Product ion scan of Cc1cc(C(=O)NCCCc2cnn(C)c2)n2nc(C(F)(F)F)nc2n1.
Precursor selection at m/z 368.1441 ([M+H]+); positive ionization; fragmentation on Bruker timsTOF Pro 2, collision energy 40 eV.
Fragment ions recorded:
BIG PEAKS: 95.061, 123.092, 201.039 [C7H4F3N4+]. MID-SIZE PEAKS: 166.098 [C8H12N3O+], 229.034 [C8H4F3N4O+], 258.060 [C9H7F3N5O+], 368.143 [C15H17F3N7O+].
CCS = 178.1
